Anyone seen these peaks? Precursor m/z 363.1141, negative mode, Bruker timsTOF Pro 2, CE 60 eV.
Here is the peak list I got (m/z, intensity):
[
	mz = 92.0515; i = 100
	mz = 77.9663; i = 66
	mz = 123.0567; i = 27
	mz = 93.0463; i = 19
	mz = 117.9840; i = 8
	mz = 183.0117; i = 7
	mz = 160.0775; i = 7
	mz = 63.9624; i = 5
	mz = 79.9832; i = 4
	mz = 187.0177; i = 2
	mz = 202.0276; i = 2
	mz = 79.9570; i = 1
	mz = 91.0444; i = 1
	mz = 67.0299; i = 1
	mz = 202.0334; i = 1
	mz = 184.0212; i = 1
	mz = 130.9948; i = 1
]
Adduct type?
[M-H]-
Suggest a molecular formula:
C16H20N4O4S
Best-matching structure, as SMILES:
CC(C)(NS(=O)(=O)c1cnn2c1OCCC2)C(=O)Nc1ccccc1
